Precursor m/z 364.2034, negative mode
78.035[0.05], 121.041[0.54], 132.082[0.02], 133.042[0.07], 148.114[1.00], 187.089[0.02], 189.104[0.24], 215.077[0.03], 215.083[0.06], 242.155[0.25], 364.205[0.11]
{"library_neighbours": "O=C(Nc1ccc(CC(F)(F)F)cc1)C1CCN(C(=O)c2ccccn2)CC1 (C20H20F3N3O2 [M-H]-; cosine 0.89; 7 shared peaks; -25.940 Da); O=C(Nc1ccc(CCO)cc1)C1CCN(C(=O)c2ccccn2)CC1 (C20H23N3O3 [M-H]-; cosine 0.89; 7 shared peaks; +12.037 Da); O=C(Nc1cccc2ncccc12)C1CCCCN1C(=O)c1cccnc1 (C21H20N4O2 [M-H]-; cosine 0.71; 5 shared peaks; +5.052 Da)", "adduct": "[M-H]-", "candidate_formulas": "C22H27N3O2 (+1.0 ppm), C16H33Cl2N5 (-1.7 ppm), C19H31ClF3N (+2.6 ppm), C15H32FN5S2 (+6.5 ppm); 33 CHNOPSFCl formulas within 10 ppm", "formula": "C22H27N3O2", "rdbe": "11", "smiles": "CC(C)(C)c1ccc(NC(=O)C2CCN(C(=O)c3ccccn3)CC2)cc1", "instrument": "Bruker timsTOF Pro 2", "collision_energy": "40 eV", "ccs": "207.1"}
